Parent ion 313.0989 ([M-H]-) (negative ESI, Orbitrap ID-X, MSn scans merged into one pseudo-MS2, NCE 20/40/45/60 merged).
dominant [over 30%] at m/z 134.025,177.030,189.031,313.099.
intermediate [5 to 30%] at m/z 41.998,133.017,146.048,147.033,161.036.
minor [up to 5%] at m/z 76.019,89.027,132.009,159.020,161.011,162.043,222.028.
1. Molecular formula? C17H15FN2O3
2. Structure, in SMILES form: CC(CNC(=O)c1cccc2[nH]c(=O)oc12)c1cccc(F)c1
